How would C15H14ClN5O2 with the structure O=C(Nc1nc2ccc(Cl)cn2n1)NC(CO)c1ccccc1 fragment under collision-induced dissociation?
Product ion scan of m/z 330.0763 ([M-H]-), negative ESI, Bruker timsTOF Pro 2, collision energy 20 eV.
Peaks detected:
104.0494, 17 <C7H6N->; 132.0445, 29 <C8H6NO->; 162.0552, 66; 167.0136, 100
